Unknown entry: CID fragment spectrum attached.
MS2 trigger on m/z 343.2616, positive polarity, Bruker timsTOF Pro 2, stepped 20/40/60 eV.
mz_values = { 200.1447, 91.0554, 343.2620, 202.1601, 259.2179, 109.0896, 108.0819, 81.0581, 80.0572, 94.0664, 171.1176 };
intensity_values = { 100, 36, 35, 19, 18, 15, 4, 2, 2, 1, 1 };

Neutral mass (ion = [M+H]+): 343.2616 - 1.0073 = 342.2543 Da.
Exam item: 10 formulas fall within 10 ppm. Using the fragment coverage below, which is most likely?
C16H31FN6O 0.0 ppm, 38%
C21H33F3 +2.6 ppm, 18%
C19H30N6 +3.3 ppm, 99%
C23H34O2 -4.5 ppm, 19%
C16H34N6S -6.6 ppm, 29%
On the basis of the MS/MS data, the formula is C19H30N6 (+3.3 ppm; 8 rings and double bonds).
Main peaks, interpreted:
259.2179 C17H27N2+, loss of C2H4N4
202.1601 C14H20N+, loss of C5H11N5
200.1447 C14H18N+, loss of C5H13N5
109.0896 C7H11N+, loss of C12H20N5
91.0554 C7H7+, loss of C12H24N6; benzyl/tropylium
Pieces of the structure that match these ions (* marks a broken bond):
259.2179 *C(C)N(C)CC1(C)CCN(Cc2ccccc2)CC1
202.1601 *CC1(C)CCN(Cc2ccccc2)CC1
200.1447 *CC1(C)CCN(Cc2ccccc2)CC1
91.0554 *Cc1ccccc1
Best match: CC(c1nnnn1C)N(C)CC1(C)CCN(Cc2ccccc2)CC1 [C19H30N6]
